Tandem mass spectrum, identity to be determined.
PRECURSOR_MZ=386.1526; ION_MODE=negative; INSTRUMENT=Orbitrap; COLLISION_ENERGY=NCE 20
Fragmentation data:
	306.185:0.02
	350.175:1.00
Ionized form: [M+Cl]-. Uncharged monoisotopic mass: 351.1834. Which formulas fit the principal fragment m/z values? 350.175 C22H24NO3-. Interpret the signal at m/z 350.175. C22H24NO3-. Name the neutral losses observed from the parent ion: ClH (hydrogen chloride) to 350.175. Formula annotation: C22H25NO3. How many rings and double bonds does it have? 11. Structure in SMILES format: CC1(C)CCC(C)(C)c2cc(NC(=O)c3ccc(C(=O)O)cc3)ccc21. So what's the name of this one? Tamibarotene.
